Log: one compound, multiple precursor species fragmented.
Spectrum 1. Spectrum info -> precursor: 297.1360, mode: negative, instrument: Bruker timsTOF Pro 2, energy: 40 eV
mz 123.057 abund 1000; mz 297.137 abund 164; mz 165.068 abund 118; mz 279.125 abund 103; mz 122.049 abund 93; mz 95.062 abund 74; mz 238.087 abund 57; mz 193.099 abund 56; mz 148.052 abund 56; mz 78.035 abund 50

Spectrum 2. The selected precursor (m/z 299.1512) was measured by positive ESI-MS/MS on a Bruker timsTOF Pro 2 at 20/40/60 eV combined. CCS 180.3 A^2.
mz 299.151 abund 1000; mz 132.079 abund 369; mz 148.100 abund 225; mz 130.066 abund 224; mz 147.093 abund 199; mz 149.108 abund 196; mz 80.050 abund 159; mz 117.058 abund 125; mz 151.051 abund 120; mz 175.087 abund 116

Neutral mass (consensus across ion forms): 298.1433 from 297.1360 as [M-H]-; 298.1439 from 299.1512 as [M+H]+
What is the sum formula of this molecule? C16H18N4O2. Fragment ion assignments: from the [M-H]- precursor, 279.125 C16H15N4O-, 165.068 C8H9N2O2-, 123.057 C6H7N2O-, 122.049 C6H6N2O-, 95.062 C5H7N2-. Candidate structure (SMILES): Cc1nc(C(=O)NC(c2ccncc2)C2CC2)c(=O)[nH]c1C.
